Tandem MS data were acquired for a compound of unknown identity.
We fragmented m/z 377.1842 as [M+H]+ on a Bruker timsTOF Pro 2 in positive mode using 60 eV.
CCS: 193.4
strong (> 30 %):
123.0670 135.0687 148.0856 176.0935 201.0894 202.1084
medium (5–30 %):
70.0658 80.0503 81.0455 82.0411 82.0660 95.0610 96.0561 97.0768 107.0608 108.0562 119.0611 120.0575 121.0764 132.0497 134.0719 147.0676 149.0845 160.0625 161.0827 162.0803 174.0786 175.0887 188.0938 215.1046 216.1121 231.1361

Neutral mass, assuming [M+H]+: 377.1842 - 1.0073 = 376.1769 Da.
A 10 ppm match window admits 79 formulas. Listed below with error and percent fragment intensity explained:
C16H21FN8O2 -0.6 ppm, 95%
C17H25N6O2P -2.0 ppm, 93%
C18H25ClN6O -2.4 ppm, 93%
C19H20N8O +2.4 ppm, 95%
Tie-break: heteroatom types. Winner C19H20N8O (+2.4 ppm, RDBE 14); runner-up C16H21FN8O2 needs more element kinds.
Peak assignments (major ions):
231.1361 C11H15N6+, loss of C8H6N2O
202.1084 C10H12N5+, loss of C9H9N3O
201.0894 C9H9N6+, loss of C10H12N2O
176.0935 C8H10N5+, loss of C11H11N3O
160.0625 C7H6N5+, loss of C12H15N3O
148.0856 C8H10N3+, loss of C11H11N5O
135.0687 C6H7N4+, loss of C13H14N4O
97.0768 C5H9N2+, loss of C14H12N6O
82.0660 C5H8N+, loss of C14H13N7O
It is 2-[(4-{2-methyl-[1,2,4]triazolo[1,5-a]pyrazin-5-yl}piperazin-1-yl)methyl]-3,4-dihydroquinazolin-4-one, C19H20N8O; SMILES string Cc1nc2cncc(N3CCN(Cc4nc5ccccc5c(=O)[nH]4)CC3)n2n1.
